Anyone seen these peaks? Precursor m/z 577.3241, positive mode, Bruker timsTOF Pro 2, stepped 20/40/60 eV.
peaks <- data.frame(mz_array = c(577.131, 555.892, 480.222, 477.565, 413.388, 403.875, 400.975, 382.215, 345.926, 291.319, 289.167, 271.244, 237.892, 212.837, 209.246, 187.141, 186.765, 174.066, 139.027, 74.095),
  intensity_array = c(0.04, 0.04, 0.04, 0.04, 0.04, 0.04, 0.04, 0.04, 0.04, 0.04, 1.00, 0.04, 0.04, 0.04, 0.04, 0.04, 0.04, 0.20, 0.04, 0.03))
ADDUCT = [2M+H]+
NEUTRAL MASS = 288.1586
FORMULA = C15H20N4O2
PRECURSOR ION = C30H41N8O4+
SMILES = CCn1nnc2cc(C(=O)N(C)C3CCCC3O)ccc21
